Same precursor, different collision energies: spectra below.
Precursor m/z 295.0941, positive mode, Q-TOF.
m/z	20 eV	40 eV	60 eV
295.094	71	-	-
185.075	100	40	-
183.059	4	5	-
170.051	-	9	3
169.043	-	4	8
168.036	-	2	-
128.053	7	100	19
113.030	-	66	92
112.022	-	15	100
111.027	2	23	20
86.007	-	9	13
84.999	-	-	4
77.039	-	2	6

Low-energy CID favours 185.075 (C8H13N2OS+), whereas high-energy CID favours 112.022 (C5H6NS+).
ADDUCT	[M+H]+
FRAGMENTS	185.075 C8H13N2OS+; 128.053 C6H10NS+; 113.030 C5H7NS+; 112.022 C5H6NS+; 111.027 C6H7S+; 86.007 C3H4NS+
FORMULA	C14H18N2OS2
SMILES	c1(C(C)C)ncc(C(=O)N(C)C(C)c2cccs2)s1
